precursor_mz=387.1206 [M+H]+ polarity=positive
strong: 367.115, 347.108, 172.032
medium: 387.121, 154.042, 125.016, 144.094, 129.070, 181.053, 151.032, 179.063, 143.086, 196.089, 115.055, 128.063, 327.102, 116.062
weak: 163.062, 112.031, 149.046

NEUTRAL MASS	386.1121
FORMULA	C17H18ClF3N4O
PRECURSOR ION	C17H19ClF3N4O+
SMILES	Cn1cc(NC(=O)N2CCC(c3cccc(Cl)c3)CC2)c(C(F)(F)F)n1
INSTRUMENT	Bruker timsTOF Pro 2
COLLISION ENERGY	20/40/60 eV combined
CCS	190.9
